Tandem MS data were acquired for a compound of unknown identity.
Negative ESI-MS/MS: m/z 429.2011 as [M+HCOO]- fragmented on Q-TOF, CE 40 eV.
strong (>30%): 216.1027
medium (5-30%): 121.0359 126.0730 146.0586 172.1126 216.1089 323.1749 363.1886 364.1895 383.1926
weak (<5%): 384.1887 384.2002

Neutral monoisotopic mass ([M+HCOO]-): 429.2011 - 44.9982 = 384.2029 Da
Of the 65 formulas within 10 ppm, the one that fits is C20H27F3N2O2 (+1.1 ppm, RDBE 7).
My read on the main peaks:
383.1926 C20H26F3N2O2-, loss of formic acid from the adduct (CH2O2)
363.1886 C20H25F2N2O2-, loss of CH3FO2
323.1749 C18H22F3N2-, loss of C3H6O4
216.1027 C13H14NO2-, loss of C8H14F3NO2
172.1126 C12H14N-, loss of C9H14F3NO4
126.0730 C7H9FN-, loss of C14H19F2NO4
Conclusion: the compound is CC(C)(C)c1ccc(C(=O)NCC(=O)N2CCC(C(F)(F)F)C2(C)C)cc1, formula C20H27F3N2O2.
